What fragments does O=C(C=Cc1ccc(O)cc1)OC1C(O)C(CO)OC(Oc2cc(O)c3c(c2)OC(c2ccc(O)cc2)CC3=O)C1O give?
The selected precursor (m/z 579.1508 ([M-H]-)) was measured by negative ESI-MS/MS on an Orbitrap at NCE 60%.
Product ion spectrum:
pk 65.0030 11 C4HO-; pk 83.0135 8 C4H3O2-; pk 93.0343 8 C6H5O-; pk 107.0137 29 C6H3O2-; pk 117.0345 25 C8H5O-; pk 119.0501 81 C8H7O-; pk 125.0241 5 C6H5O3-; pk 145.0295 79 C9H5O2-; pk 151.0036 100 C7H3O4-; pk 163.0406 5 C9H7O3-; pk 177.0192 8 C9H5O4-; pk 227.0715 6 C14H11O3-; pk 271.0609 13 C15H11O5-; pk 299.0536 4; pk 309.0400 16 C17H9O6-; pk 327.0504 8 C17H11O7-.
